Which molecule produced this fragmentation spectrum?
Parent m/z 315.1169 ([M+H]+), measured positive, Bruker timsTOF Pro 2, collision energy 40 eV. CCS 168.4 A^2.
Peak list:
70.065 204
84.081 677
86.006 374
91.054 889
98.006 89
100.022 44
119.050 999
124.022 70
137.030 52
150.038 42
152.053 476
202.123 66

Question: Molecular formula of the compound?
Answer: C17H18N2O2S
Question: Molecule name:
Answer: 1-(2,3-dihydro-1-benzofuran-2-carbonyl)-2-(1,3-thiazol-2-yl)piperidine
Question: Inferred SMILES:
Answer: O=C(C1Cc2ccccc2O1)N1CCCCC1c1nccs1
